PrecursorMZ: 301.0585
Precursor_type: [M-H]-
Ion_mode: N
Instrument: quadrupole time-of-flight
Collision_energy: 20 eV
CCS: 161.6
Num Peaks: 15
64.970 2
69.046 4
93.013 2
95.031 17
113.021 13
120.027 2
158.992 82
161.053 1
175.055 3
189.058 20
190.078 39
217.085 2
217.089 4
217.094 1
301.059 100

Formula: C11H12F2N4O2S
Groups: sulfonamide, benzene ring, aryl fluoride
Smiles: CCn1cnnc1CNS(=O)(=O)c1c(F)cccc1F
